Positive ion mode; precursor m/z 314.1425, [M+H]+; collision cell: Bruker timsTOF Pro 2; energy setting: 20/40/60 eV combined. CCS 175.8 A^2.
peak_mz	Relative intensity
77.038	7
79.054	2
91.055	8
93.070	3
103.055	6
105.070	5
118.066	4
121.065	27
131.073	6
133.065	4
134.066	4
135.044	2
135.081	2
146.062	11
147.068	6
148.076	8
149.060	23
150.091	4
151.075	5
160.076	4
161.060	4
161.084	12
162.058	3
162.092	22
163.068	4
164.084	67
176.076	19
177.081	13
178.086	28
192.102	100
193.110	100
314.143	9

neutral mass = 313.1348
formula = C15H23NO4S
precursor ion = C15H24NO4S+
diagnostic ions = 121.065 = methoxybenzyl; 91.055 = benzyl/tropylium
smiles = CCCCS(=O)(=O)N1CCc2cc(OC)c(OC)cc2C1
